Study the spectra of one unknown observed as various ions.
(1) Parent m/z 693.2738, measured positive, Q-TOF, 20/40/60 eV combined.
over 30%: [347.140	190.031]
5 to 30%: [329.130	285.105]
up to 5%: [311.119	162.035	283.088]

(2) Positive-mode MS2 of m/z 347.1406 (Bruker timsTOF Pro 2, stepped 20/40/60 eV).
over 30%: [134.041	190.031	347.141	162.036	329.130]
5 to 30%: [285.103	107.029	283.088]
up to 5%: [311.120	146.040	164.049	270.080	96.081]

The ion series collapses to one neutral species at 346.1333 from 693.2738 as [2M+H]+; 346.1333 from 347.1406 as [M+H]+.
Formula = C18H19FN2O4
Fragments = from the [M+H]+ precursor, 329.130 C18H18FN2O3+, 285.103 C16H14FN2O2+, 190.031 C10H5FNO2+, 162.036 C9H5FNO+, 134.041 C8H5FN+
Smiles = O=C(O)CCC1CCCN(C(=O)c2cc(=O)[nH]c3cc(F)ccc23)C1
